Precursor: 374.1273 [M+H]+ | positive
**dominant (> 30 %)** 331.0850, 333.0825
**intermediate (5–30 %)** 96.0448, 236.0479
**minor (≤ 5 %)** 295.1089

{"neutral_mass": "373.1193", "formula": "C19H20ClN3O3", "fragments": "331.0850 C17H16ClN2O3+", "smiles": "CN1CCc2nc(C=Cc3cc(Cl)c4c(c3)OCCCO4)[nH]c(=O)c2C1", "instrument": "Bruker timsTOF Pro 2", "collision_energy": "40 eV", "ccs": "204.6"}
